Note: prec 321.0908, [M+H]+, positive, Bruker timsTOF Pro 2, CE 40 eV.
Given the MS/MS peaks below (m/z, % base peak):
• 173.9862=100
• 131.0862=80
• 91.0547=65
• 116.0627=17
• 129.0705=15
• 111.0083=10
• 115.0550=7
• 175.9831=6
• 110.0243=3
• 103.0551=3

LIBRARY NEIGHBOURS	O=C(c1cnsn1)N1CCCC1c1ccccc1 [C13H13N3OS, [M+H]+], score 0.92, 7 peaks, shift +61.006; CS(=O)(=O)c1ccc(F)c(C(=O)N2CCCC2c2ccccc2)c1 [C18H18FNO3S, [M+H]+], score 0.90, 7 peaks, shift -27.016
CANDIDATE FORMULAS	C15H16N2O4S (+1.4 ppm), C14H18ClFO5 (+2.6 ppm), C9H21ClN2O6S (+8.2 ppm); 78 CHNOPSFCl formulas within 10 ppm
FORMULA	C15H16N2O4S
DIAGNOSTIC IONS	91.0547 = benzyl/tropylium
SMILES	NS(=O)(=O)c1ccc(C(=O)N2CCCC2c2ccccc2)o1
